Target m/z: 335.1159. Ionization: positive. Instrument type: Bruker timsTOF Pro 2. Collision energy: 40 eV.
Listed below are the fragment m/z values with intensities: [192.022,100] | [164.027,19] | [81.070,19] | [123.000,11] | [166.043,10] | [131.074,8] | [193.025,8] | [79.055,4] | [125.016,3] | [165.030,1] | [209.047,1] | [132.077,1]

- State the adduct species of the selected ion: [M+H]+
- Determine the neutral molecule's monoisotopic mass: 334.1084
- Which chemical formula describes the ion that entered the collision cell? C17H20ClN2O3+
- Determine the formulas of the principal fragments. 192.022 C10H7ClNO+; 166.043 C9H9ClN+; 164.027 C9H7ClN+; 131.074 C9H9N+; 81.070 C6H9+
- Candidate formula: C17H19ClN2O3
- Structure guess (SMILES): Cn1c(C(=O)NC2CCC(C(=O)O)CC2)c(Cl)c2ccccc21
